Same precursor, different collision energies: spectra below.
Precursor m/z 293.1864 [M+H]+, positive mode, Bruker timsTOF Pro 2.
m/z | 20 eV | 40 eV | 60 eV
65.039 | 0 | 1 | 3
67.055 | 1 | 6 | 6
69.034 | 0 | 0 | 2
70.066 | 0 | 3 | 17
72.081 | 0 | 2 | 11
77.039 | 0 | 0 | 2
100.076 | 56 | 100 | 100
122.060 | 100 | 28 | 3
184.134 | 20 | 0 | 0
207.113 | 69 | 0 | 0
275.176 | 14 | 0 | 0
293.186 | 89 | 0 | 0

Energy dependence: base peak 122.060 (C7H8NO+) at low CE -> 100.076 (C5H10NO+) at high CE.
fragments	275.176 C16H23N2O2+, 207.113 C11H15N2O2+, 184.134 C10H18NO2+, 122.060 C7H8NO+, 100.076 C5H10NO+, 72.081 C4H10N+, 70.066 C4H8N+
formula	C16H24N2O3
smiles	OC1CCCC1C1COCCN1Cc1ncc(C2CC2)o1
